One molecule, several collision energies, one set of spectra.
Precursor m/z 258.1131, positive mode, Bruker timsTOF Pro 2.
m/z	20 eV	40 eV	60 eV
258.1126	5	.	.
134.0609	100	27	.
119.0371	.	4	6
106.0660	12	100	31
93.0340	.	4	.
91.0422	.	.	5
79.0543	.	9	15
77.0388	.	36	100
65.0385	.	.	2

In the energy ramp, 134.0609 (C8H8NO+) starts as the base peak and 77.0388 (C6H5+) ends as it.
adduct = [M+H]+
fragments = 134.0609 C8H8NO+, 106.0660 C7H8N+, 79.0543 C6H7+, 77.0388 C6H5+
formula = C15H15NO3
name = 4-methoxyphenyl N-methyl-N-phenylcarbamate
smiles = COc1ccc(OC(=O)N(C)c2ccccc2)cc1
